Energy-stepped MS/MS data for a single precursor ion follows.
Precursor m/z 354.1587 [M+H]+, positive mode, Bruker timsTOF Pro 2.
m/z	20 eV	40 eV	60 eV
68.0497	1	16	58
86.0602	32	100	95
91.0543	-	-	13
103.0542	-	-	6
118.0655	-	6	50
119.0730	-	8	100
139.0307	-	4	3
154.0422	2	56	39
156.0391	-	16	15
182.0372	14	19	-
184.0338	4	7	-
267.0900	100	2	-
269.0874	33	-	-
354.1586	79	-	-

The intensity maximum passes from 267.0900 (C13H16ClN2O2+) at low energy to 119.0730 (C8H9N+) at high energy.
Q: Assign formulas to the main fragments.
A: 267.0900 C13H16ClN2O2+; 182.0372 C9H9ClNO+; 154.0422 C8H9ClN+; 119.0730 C8H9N+; 118.0655 C8H8N+; 91.0543 C7H7+; 86.0602 C4H8NO+; 68.0497 C4H6N+
Q: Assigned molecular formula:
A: C17H24ClN3O3
Q: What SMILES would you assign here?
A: O=C(NCC(c1cccc(Cl)c1)N1CCOCC1)C1CC(O)CN1
